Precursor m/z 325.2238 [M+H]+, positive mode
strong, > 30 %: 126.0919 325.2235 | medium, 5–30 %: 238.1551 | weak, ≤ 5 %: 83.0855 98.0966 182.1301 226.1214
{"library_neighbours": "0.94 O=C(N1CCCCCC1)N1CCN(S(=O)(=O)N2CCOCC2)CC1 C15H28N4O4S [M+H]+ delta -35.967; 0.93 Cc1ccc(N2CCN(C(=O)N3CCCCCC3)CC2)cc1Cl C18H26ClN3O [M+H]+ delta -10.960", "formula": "C16H28N4O3", "fragments": "238.1551 C12H20N3O2+; 126.0919 C7H12NO+; 98.0966 C6H12N+", "rdbe": "5", "name": "1-{[4-(4-morpholinylcarbonyl)-1-piperazinyl]carbonyl}azepane", "smiles": "O=C(N1CCCCCC1)N1CCN(C(=O)N2CCOCC2)CC1", "instrument": "Bruker timsTOF Pro 2", "collision_energy": "20 eV", "ccs": "175.2"}
